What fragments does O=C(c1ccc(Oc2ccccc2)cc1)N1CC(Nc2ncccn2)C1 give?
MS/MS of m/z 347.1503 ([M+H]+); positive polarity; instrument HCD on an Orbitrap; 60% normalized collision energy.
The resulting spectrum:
197.0592;999 / 141.0695;641 / 134.0709;479 / 97.0393;149 / 108.0552;102 / 115.0538;87 / 106.0396;78 / 96.0552;57 / 169.0645;44 / 107.0600;38 / 152.0814;21
